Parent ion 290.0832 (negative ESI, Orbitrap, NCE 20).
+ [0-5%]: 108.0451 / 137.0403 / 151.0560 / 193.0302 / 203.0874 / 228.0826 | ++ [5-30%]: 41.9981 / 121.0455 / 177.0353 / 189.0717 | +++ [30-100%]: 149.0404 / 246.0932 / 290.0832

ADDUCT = [M-H]-
NEUTRAL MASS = 291.0907
DIAGNOSTIC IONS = 41.9981 = cyanate
FORMULA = C15H14FNO4
GROUPS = carboxylic acid; amide; benzene ring; pyrrolidine; furan; aryl fluoride
SMILES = Cc1c(C(=O)N2CCCC2C(=O)O)oc2c(F)cccc12
